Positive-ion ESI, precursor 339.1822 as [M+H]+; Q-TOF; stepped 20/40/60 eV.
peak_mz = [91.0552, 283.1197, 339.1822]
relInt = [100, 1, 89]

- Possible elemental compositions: C19H22N4O2 (+1.9 ppm), C18H27ClN2O2 (-3.5 ppm), C14H23ClN8 (+4.4 ppm); 39 CHNOPSFCl formulas within 10 ppm
- Give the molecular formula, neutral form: C19H22N4O2
- What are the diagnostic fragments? 91.0552 = benzyl/tropylium
- Functional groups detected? amide, benzene ring, pyrazole
- Structure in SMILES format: Cc1cc(C(=O)Nc2cc(C(C)(C)C)nn2Cc2ccccc2)on1
